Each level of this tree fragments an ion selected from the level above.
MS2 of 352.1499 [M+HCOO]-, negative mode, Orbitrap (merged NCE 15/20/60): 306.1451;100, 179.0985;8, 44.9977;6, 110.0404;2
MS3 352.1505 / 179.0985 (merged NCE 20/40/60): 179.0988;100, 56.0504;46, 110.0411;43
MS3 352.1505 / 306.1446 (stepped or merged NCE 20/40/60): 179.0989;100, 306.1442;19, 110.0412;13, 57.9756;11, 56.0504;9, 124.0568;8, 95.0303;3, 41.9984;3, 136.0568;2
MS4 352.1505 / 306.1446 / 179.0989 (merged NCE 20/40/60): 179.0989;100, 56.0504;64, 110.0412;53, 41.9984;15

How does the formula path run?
C17H23FN3O2S-, minus C7H11NO2S gives C10H12FN2-
C17H23FN3O2S-, minus CH2O2 gives C16H21FN3S-, minus C6H9NS gives C10H12FN2-
formula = C16H22FN3S
smiles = Fc1ccc(N2CCN(C(=S)NC3CCCC3)CC2)cc1
